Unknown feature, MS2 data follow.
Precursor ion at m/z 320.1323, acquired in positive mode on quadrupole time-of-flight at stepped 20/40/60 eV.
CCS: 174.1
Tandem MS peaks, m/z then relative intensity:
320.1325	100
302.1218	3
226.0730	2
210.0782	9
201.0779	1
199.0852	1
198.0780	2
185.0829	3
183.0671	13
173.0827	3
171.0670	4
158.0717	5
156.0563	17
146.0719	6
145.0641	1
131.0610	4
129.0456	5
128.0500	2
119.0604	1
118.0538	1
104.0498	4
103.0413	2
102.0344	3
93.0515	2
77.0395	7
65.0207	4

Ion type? [M+H]+. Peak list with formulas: 210.0782 C8H9FN5O+; 158.0717 C9H8N3+; 129.0456 C5H6FN2O+. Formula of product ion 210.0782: C8H9FN5O+. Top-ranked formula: C15H15F2N5O. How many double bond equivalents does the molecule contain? 10. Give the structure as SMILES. CC(C)(c1nc(Cc2nncn2-c2ccccc2)no1)C(F)F.
